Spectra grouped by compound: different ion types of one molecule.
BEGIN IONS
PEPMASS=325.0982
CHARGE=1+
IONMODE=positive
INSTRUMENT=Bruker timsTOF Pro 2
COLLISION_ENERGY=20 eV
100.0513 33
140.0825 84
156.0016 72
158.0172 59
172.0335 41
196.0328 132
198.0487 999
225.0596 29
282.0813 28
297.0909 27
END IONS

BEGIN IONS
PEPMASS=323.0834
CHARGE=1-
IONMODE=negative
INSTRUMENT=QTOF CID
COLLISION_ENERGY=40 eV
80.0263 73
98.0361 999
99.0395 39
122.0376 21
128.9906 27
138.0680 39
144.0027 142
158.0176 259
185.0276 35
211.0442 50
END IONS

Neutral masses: 324.0909 from 325.0982 as [M+H]+, 324.0907 from 323.0834 as [M-H]-.
Formula: C13H14ClFN6O
Fragments: from the [M+H]+ precursor, 198.0487 C10H10ClFN+, 196.0328 C10H8ClFN+, 172.0335 C8H8ClFN+, 158.0172 C7H6ClFN+, 156.0016 C7H4ClFN+
Smiles: O=C(Cn1cnnn1)NC1CCN(c2ccc(Cl)c(F)c2)C1
